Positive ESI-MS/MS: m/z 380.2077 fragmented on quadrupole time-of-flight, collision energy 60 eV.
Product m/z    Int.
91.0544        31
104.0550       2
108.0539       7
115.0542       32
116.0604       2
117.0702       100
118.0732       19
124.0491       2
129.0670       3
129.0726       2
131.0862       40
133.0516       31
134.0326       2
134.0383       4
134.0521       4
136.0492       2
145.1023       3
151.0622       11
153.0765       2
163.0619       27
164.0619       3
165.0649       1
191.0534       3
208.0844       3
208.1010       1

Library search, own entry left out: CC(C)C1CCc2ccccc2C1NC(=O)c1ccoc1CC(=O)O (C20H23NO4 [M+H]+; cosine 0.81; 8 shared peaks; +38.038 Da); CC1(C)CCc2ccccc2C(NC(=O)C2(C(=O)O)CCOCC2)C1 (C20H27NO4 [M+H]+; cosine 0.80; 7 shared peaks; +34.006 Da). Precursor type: [M+H]+. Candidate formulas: C21H25N5O2 (-1.1 ppm), C16H25F4N5O (+2.4 ppm), C16H30F5NOS (+9.5 ppm), C16H25N7O4 (+9.5 ppm); 42 CHNOPSFCl formulas within 10 ppm. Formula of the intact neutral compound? C21H25N5O2. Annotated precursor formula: C21H26N5O2+. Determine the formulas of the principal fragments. 131.0862 C10H11+; 117.0702 C9H9+; 115.0542 C9H7+. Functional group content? amide; benzene ring; pyrazole; pyrimidine. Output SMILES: Cn1ncc2c(=O)n(CC(=O)NC3CC(C)(C)CCc4ccccc43)cnc21.
